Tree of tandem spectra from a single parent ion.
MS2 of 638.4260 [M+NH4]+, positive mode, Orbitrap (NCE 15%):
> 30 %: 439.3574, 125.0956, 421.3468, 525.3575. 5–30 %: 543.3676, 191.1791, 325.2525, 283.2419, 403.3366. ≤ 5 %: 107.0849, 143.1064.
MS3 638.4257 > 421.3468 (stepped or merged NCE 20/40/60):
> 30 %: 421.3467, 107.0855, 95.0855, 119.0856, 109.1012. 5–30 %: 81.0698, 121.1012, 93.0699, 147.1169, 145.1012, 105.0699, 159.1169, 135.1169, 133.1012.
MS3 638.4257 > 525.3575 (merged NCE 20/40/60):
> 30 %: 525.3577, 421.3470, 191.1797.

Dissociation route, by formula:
C35H60NO9+ -(C5H15NO8)-> C30H45O+
C35H60NO9+ -(C2H11NO4)-> C33H49O5+
Formula: C35H56O9
Class: Triterpenoids
Np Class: Terpenoids / Triterpenoids / Dammarane and Protostane triterpenoids
Smiles: C=C(C)C(O)CCC(C)(O)C1(O)CCC2(C)C1C(OC(C)=O)CC1C3(C)CCC(OC(=O)CC(=O)O)C(C)(C)C3CCC12C
